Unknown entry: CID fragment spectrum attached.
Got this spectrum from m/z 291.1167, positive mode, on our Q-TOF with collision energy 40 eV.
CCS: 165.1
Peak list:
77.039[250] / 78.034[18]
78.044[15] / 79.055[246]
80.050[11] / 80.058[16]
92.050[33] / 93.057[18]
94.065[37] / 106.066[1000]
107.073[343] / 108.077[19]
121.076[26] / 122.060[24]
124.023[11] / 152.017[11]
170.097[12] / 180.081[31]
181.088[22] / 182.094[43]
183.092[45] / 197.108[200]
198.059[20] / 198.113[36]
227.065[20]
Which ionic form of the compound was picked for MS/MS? [M+H]+
Theoretical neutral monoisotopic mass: 290.1089
Q: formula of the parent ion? C15H19N2O2S+
Precursor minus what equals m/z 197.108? C2H6O2S
Empirical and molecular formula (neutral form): C15H18N2O2S
What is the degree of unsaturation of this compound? 8
Annotated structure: CCS(=O)(=O)c1ccccc1NCc1cncc(C)c1
Identify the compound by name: 2-(ethanesulfonyl)-N-[(5-methylpyridin-3-yl)methyl]aniline
